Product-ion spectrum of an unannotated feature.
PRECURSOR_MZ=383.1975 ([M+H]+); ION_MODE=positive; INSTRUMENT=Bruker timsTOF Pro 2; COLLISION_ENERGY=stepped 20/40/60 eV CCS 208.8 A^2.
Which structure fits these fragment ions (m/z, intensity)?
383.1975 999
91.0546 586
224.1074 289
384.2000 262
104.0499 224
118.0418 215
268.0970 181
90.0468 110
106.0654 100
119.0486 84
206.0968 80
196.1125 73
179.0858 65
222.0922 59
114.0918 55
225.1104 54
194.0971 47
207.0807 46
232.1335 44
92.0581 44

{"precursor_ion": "C22H27N2O4+", "diagnostic_ions": "91.0546 = benzyl/tropylium", "formula": "C22H26N2O4", "groups": "carboxylic acid; amide; tertiary amine; benzene ring; morpholine", "smiles": "CC1CN(Cc2ccc(C(=O)NC(C(=O)O)c3ccccc3)cc2)CC(C)O1"}
